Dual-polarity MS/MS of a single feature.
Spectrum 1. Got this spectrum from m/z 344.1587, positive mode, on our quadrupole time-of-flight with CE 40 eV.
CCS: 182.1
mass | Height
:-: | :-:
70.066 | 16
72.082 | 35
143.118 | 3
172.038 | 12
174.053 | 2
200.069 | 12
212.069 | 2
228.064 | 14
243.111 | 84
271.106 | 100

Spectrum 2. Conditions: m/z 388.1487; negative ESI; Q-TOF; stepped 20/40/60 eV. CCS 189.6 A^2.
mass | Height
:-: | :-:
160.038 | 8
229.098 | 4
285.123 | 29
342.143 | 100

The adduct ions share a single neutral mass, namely 343.1514 from 344.1587 as [M+H]+, 343.1505 from 388.1487 as [M+HCOO]-.
Formula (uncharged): C16H20F3N3O2
For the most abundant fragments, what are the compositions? from the [M+H]+ precursor, 271.106 C13H14F3N2O+; 243.111 C12H14F3N2+; 228.064 C11H9F3NO+; 72.082 C4H10N+; 70.066 C4H8N+
Structure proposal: N(C)(CCC(=O)NC)C1CCN(c2ccc(C(F)(F)F)cc2)C1=O
